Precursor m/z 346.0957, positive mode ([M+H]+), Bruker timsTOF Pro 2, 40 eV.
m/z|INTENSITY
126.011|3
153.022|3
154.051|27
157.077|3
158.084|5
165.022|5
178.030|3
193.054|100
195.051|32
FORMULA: C17H16ClN3O3
NAME: 1-(5-chloro-1-methyl-1H-1,3-benzodiazol-2-yl)ethyl 1-methyl-2-oxo-1,2-dihydropyridine-4-carboxylate
SMILES: CC(OC(=O)c1ccn(C)c(=O)c1)c1nc2cc(Cl)ccc2n1C
